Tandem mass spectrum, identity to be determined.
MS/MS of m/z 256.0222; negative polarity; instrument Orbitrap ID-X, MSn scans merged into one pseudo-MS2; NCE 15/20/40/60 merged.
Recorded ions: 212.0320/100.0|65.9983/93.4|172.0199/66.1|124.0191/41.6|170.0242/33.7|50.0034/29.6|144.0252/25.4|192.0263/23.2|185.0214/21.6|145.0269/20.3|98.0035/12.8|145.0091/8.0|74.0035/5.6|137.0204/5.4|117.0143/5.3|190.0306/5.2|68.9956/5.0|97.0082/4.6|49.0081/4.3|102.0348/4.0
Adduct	[M-H]-
Formula	C11H6F3NO3
Smiles	O=C(O)c1cnoc1-c1ccccc1C(F)(F)F
